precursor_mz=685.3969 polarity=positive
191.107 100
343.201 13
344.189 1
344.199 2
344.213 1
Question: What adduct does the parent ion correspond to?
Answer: [2M+H]+
Question: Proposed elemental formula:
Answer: C20H26N2O3
Question: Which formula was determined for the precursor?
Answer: C40H53N4O6+
Question: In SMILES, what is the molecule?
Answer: c12c(CNCc3noc4c3CCCC4)cc(OCC)cc1CC(C)O2
Question: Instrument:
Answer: Bruker timsTOF Pro 2
Question: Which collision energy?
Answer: 40 eV
Question: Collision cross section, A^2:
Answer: 262.7
